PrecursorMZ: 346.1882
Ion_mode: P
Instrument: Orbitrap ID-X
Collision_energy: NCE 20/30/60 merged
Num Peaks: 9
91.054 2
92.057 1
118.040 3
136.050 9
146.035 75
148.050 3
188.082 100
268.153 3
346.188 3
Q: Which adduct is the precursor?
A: [M+H]+
Q: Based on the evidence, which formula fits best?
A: C17H23N5O3
Q: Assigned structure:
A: COCC(=O)N1CCN(C(=O)c2cnc3c(cnn3C(C)C)c2)CC1
